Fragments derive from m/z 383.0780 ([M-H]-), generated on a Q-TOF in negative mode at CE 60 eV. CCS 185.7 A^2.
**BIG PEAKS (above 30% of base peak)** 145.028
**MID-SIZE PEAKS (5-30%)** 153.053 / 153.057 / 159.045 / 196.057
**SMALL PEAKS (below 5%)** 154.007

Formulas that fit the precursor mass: C18H16ClF3N2O2 (+0.1 ppm), C11H10F2N10O4 (-0.5 ppm), C24H16O3S (+8.5 ppm); 183 CHNOPSFCl formulas within 10 ppm
Anyone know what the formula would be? C18H16ClF3N2O2
Which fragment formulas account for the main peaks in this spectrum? 196.057 C10H8F2NO-, 159.045 C10H7O2-, 145.028 C7H4F3-
Neutral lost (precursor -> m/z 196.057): C8H7ClFNO
Structural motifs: amide; benzene ring; trifluoromethyl; aryl chloride
Structure, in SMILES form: c1(C(=O)NCCC(=O)NCc2cccc(C(F)(F)F)c2)ccc(Cl)cc1
